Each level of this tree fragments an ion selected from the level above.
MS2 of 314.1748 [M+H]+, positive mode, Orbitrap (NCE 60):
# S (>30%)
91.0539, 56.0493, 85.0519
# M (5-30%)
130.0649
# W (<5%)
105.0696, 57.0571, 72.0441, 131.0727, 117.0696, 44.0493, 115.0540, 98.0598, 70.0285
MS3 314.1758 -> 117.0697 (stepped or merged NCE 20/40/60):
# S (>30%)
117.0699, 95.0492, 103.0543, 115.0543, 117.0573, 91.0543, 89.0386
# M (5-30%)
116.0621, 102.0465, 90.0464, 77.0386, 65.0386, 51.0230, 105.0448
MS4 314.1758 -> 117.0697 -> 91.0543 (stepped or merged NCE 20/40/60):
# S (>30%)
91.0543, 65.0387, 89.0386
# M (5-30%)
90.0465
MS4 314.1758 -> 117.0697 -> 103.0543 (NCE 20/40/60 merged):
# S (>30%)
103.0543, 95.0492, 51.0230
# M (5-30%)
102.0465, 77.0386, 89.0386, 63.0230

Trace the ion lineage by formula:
C19H24NO3+ -(C10H15NO3)-> C9H9+ -(C2H2)-> C7H7+
C19H24NO3+ -(C10H15NO3)-> C9H9+ -(CH2)-> C8H7+
1. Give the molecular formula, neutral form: C19H23NO3
2. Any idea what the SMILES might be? CCOc1ccccc1OC(c1ccccc1)C1CNCCO1
3. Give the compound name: Reboxetine
